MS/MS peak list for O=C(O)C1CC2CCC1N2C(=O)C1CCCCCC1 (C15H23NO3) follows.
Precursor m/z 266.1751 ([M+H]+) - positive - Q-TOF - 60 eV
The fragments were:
    picco 80.0496 int. 100 [C5H6N+]
    picco 124.0759 int. 35 [C7H10NO+]
    picco 81.0703 int. 23 [C6H9+]
    picco 68.0496 int. 19 [C4H6N+]
    picco 79.0545 int. 13 [C6H7+]
    picco 77.0388 int. 12 [C6H5+]
    picco 96.0808 int. 10 [C6H10N+]
    picco 82.0651 int. 7 [C5H8N+]
    picco 81.0331 int. 7 [C5H5O+]
    picco 97.1017 int. 6 [C7H13+]
    picco 142.0855 int. 5 [C7H12NO2+]
    picco 69.0702 int. 4 [C5H9+]
